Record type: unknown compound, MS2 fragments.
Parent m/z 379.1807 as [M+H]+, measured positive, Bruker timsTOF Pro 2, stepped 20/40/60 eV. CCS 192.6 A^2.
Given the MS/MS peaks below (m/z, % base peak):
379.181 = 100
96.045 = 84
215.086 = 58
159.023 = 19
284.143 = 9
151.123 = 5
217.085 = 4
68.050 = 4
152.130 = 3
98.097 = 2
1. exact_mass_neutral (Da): 378.1726
2. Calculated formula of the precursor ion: C18H27N4O3S+
3. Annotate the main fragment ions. 284.143 C13H22N3O2S+; 151.123 C9H15N2+; 96.045 C5H6NO+; 68.050 C4H6N+
4. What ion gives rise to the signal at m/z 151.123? C9H15N2+
5. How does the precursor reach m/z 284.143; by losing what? C5H5NO
6. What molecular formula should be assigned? C18H26N4O3S
7. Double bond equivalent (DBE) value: 8
8. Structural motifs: sulfonamide, pyridine, pyrrolidine, pyrazole
9. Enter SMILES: Cc1nn(CC(C)C)c(C)c1S(=O)(=O)N1CCC(Oc2cccnc2)C1
10. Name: 3-[(1-{[3,5-dimethyl-1-(2-methylpropyl)-1H-pyrazol-4-yl]sulfonyl}pyrrolidin-3-yl)oxy]pyridine
